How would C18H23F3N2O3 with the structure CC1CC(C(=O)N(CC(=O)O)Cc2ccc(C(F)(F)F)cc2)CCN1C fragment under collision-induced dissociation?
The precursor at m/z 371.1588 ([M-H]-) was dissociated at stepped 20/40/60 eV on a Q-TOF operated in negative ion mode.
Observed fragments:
371.1579 -> I=100 [C18H22F3N2O3-]
159.0425 -> I=83 [C8H6F3-]
154.1236 -> I=24 [C9H16NO-]
232.0586 -> I=20 [C10H9F3NO2-]
327.1680 -> I=12 [C17H22F3N2O-]
312.1444 -> I=4
214.0497 -> I=3 [C10H7F3NO-]
309.1590 -> I=3 [C17H20F3N2-]
194.0422 -> I=2 [C10H6F2NO-]
170.0222 -> I=2 [C8H3F3N-]
